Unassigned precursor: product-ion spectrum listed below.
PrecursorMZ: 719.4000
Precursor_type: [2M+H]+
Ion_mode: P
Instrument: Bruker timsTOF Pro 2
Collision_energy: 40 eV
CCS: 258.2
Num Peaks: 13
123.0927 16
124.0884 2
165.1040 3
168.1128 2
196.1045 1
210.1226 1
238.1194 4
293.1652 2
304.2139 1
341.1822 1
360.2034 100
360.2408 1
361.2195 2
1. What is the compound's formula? C18H25N5O3
2. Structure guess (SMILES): Cc1n[nH]c(C)c1C(C)CC(=O)N1CC(OCc2nc(C3CC3)no2)C1
3. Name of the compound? 1-{3-[(3-cyclopropyl-1,2,4-oxadiazol-5-yl)methoxy]azetidin-1-yl}-3-(3,5-dimethyl-1H-pyrazol-4-yl)butan-1-one
